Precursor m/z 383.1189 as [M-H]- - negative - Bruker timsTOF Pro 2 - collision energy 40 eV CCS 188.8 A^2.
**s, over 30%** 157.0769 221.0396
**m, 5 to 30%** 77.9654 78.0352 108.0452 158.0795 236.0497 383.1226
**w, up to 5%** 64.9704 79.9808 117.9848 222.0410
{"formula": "C19H20N4O3S", "smiles": "O=S(=O)(NC1CCOC1c1cccnc1)c1cnn(Cc2ccccc2)c1"}
